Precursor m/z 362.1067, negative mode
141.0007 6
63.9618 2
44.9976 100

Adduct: [M+HCOO]-
Neutral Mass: 317.1086
Candidate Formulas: C17H19NO3S (-0.2 ppm), C11H18F3NO6 (-0.4 ppm), C9H23N3O5S2 (+1.8 ppm), C10H22ClFN3O3P (+4.3 ppm), C12H14F3N5O2 (-4.6 ppm); 25 CHNOPSFCl formulas within 5 ppm
Formula: C17H19NO3S
Smiles: O=C(CCCS(=O)(=O)c1ccccc1)NCc1ccccc1
Name: N-benzyl-4-(phenylsulfonyl)butanamide
Instrument: Orbitrap ID-X
Collision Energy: NCE 60%
